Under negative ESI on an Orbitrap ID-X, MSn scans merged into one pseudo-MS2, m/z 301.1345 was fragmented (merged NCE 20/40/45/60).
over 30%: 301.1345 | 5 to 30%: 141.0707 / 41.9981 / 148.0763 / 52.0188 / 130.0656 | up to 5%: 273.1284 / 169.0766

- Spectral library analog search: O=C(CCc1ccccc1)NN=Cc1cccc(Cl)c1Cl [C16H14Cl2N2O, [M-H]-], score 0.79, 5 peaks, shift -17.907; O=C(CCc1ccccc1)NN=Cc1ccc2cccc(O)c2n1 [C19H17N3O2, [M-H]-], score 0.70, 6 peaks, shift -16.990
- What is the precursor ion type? [M-H]-
- Formula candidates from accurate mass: C12H19F5N2O (+0.1 ppm), C20H18N2O (-0.5 ppm), C14H23ClF4 (-2.2 ppm), C7H17F3N8O2 (-2.9 ppm), C7H23ClN8OS (+4.5 ppm); 16 CHNOPSFCl formulas within 5 ppm
- What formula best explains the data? C20H18N2O
- Fragmentation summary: 169.0766 C11H9N2-, 148.0763 C9H10NO-, 130.0656 C9H8N-, 52.0188 C3H2N-, 41.9981 CNO-
- Anyone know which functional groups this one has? amide, benzene ring
- Resolved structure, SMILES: c1cc(C=NNC(=O)CCc2ccccc2)c2ccccc2c1
